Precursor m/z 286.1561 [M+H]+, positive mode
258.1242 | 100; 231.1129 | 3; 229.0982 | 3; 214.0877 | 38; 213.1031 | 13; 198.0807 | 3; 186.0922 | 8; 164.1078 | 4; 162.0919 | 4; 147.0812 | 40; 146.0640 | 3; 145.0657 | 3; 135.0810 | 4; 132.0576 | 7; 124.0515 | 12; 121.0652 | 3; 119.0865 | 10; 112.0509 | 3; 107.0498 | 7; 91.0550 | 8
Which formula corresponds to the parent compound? C16H19N3O2
Assigned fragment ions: 258.1242 C14H16N3O2+, 147.0812 C10H11O+, 124.0515 C5H6N3O+
Degree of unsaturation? 9
Does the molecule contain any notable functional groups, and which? phenol; benzene ring; pyrimidine
Annotation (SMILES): CCOc1cc(N2CCc3ccc(O)cc3CC2)ncn1
Instrument: Bruker timsTOF Pro 2
Energy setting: 40 eV
